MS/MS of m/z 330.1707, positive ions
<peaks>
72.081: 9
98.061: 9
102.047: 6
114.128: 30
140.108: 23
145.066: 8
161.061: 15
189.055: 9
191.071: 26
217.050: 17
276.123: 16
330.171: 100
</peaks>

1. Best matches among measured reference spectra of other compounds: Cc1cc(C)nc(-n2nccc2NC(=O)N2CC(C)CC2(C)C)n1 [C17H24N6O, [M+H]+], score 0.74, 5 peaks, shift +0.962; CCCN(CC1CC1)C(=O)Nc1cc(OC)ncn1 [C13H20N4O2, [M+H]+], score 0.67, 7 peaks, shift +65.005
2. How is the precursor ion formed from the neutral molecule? [M+H]+
3. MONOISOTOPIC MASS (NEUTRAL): 329.1627
4. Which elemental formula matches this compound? C19H23NO4
5. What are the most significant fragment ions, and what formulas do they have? 191.071 C11H11O3+; 140.108 C8H14NO+; 114.128 C7H16N+
6. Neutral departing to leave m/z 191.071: C8H13NO
7. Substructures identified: amide, methoxy, benzene ring
8. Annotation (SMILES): CCCN(CC1CC1)C(=O)Cc1cc(=O)oc2cc(OC)ccc12
9. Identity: N-(cyclopropylmethyl)-2-(7-methoxy-2-oxo-2H-chromen-4-yl)-N-propylacetamide
10. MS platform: Bruker timsTOF Pro 2
11. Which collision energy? stepped 20/40/60 eV
12. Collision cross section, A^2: 183.4
